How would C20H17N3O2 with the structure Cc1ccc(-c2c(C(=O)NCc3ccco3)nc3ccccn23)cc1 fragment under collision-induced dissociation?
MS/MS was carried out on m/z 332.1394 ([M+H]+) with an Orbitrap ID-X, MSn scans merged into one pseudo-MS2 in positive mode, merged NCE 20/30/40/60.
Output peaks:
mass <- c(53.0386, 81.0333, 96.0443, 103.0541, 192.0682, 205.0761, 206.0839, 207.0918, 220.0633, 235.0868, 253.0972, 264.1133, 289.1338, 332.1393)
intensity <- c(116, 1000, 25, 57, 109, 62, 130, 112, 44, 102, 381, 27, 29, 377)
annotation <- c("C4H5+", "C5H5O+", "C5H6NO+", NA, "C13H8N2+", "C14H9N2+", "C14H10N2+", "C14H11N2+", "C14H8N2O+", "C15H11N2O+", NA, "C16H14N3O+", NA, "C20H18N3O2+")
